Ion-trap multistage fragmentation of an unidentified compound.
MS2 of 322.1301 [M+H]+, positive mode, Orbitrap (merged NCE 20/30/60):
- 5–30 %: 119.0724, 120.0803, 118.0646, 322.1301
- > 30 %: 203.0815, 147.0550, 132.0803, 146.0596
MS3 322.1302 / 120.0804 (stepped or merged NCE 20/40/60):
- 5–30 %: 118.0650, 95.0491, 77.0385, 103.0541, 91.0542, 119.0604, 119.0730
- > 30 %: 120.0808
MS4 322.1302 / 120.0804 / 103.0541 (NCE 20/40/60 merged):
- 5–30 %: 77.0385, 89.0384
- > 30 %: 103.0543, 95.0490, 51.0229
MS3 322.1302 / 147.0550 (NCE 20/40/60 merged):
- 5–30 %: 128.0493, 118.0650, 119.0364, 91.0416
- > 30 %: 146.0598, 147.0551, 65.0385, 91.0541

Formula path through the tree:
C17H16N5O2+, minus C9H6N4O2 gives C8H10N+, minus H3N gives C8H7+
1. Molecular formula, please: C17H15N5O2
2. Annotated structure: O=C(Cn1nnn(-c2ccccc2)c1=O)N1CCc2ccccc21
